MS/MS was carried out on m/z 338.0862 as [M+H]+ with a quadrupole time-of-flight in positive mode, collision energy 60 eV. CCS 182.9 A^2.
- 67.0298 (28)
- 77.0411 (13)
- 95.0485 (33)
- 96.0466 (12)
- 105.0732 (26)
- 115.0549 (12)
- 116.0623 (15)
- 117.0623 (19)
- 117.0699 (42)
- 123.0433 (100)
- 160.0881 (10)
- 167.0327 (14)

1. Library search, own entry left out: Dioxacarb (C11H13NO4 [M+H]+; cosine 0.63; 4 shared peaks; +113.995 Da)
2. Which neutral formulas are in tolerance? C16H16FNO4S (+1.5 ppm), C15H15NO8 (-2.5 ppm), C14H19ClF2NO2P (-6.2 ppm), C20H8FN5 (+7.6 ppm), C10H21ClFNO6S (+8.0 ppm); 83 CHNOPSFCl formulas within 10 ppm
3. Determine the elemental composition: C16H16FNO4S
4. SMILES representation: c1ccccc1C(CNS(=O)(=O)c1cccc(F)c1C)C(=O)O
5. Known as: 3-(3-fluoro-2-methylbenzenesulfonamido)-2-phenylpropanoic acid
